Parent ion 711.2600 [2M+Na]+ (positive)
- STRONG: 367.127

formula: C18H20N2O5
precursor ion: C36H40N4NaO10+
fragments: 367.127 C18H20N2NaO5+
rdbe: 10
instrument: Bruker timsTOF Pro 2
collision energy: 20 eV
ccs: 265.2
